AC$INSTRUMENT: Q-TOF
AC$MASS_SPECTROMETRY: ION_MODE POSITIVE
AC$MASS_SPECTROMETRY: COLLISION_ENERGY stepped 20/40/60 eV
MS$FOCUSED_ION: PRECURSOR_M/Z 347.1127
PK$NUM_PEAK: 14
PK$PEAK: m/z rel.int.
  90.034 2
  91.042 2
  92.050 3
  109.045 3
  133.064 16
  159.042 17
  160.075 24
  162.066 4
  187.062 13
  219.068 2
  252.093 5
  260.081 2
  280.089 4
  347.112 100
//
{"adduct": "[M+H]+", "formula": "C17H13F3N4O", "smiles": "O=C(Cc1ccccc1C(F)(F)F)Nc1cccc(-n2cnnc2)c1"}
